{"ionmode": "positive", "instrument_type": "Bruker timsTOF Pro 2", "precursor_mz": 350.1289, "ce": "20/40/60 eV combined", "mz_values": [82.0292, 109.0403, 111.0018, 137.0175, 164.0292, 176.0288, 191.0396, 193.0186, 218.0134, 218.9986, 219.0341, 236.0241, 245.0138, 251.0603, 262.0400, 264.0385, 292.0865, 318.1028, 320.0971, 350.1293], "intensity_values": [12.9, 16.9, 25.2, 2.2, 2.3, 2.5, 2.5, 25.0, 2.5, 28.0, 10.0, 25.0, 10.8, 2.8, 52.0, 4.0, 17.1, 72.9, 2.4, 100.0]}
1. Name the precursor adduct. [M+H]+
2. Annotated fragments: 318.1028 C14H16N5O2S+; 292.0865 C12H14N5O2S+; 262.0400 C10H8N5O2S+; 236.0241 C8H6N5O2S+; 218.9986 C8H3N4O2S+
3. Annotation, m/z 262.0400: C10H8N5O2S+
4. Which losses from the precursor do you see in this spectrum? CH4O (methanol) to 318.1028
5. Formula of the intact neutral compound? C15H19N5O3S
6. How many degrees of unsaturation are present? 9
7. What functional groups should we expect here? methoxy; imidazole; thiazole; pyrimidine
8. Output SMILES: CCCCn1c(=O)[nH]c(=O)c2c1nc(-c1cscn1)n2CCOC
